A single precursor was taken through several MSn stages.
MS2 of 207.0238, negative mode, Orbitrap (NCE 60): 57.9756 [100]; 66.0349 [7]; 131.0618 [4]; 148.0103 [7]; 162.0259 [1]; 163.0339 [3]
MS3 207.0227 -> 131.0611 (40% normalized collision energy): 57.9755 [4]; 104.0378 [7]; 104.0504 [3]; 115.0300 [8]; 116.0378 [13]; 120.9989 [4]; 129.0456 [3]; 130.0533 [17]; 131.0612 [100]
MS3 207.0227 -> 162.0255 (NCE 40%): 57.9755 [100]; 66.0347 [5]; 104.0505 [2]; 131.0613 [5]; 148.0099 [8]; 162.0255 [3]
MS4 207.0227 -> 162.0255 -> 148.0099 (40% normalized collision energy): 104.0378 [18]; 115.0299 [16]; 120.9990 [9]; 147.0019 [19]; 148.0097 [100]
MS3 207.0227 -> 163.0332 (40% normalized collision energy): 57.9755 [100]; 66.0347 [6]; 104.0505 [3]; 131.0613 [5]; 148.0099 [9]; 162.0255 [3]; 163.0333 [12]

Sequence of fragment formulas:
C9H7N2O2S- -(CHO2)-> C8H6N2S- -(CH2)-> C7H4N2S-
C9H7N2O2S- -(CO2)-> C8H7N2S-
1. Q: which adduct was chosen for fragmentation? [M-H]-
2. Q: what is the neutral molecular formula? C9H8N2O2S
3. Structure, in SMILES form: Cc1ncsc1-c1c[nH]cc1C(=O)O
